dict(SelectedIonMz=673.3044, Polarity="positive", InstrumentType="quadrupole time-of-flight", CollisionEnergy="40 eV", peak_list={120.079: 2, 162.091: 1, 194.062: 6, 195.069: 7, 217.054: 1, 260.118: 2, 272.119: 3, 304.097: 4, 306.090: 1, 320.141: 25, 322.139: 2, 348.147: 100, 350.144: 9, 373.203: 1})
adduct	[2M+Na]+
formula	C14H23N5O2S
smiles	CC1CCCN(C(=O)CSc2nnnn2C2CCOCC2)C1
